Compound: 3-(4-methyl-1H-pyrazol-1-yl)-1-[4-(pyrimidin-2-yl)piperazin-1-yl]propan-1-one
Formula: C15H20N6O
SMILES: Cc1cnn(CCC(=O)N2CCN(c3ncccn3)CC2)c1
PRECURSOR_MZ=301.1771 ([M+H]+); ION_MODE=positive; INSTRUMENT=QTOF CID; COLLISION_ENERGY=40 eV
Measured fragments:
**DOMINANT (above 30% of base peak)** 122.0721; 165.1144; 83.0614; 148.0878
**INTERMEDIATE (5-30%)** 137.0718; 219.1249; 163.0987; 98.0607; 149.0847; 176.0828; 191.0934; 175.0987
CCS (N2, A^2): 174.8
